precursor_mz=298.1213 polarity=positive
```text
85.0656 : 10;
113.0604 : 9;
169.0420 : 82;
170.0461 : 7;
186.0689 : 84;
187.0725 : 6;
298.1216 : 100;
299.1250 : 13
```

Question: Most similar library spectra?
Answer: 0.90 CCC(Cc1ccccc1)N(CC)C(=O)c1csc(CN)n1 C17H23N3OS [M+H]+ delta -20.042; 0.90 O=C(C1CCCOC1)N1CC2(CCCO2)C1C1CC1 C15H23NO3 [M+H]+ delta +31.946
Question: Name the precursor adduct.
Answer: [M+H]+
Question: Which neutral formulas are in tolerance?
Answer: C15H20ClNO3 (+2.9 ppm), C11H18F3N3OS (+5.9 ppm), C9H21ClN5O2P (+6.3 ppm); 32 CHNOPSFCl formulas within 10 ppm
Question: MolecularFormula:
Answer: C15H20ClNO3
Question: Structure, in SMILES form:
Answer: COc1ccc(CCNC(=O)C2CCCOC2)c(Cl)c1
Question: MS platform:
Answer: Bruker timsTOF Pro 2
Question: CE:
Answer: 20 eV
Question: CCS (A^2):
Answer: 165.6
